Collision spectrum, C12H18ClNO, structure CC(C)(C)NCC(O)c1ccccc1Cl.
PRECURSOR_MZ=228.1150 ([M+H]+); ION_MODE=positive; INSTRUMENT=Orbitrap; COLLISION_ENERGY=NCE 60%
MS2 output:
above 30% of base peak: m/z 119.0727, 118.0649, 91.0539
5-30%: m/z 154.0417, 117.0571, 57.0696
below 5%: m/z 137.0151, 102.0461, 41.0384
